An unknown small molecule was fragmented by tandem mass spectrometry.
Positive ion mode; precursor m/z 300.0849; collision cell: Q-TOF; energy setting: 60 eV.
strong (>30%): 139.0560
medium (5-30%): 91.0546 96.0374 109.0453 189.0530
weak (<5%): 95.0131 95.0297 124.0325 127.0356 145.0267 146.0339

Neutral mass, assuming [M+H]+: 300.0849 - 1.0073 = 299.0776 Da.
formula_candidates=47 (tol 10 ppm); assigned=C14H12F3NO3; error=+2.3 ppm; rdbe=8
Key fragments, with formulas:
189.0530 C9H8F3O+, loss of C5H5NO2
91.0546 C7H7+, loss of C7H6F3NO3; benzyl/tropylium
Taken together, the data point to O=C(NC(c1ccc(OC)cc1)C(F)(F)F)c1ccco1 (C14H12F3NO3).
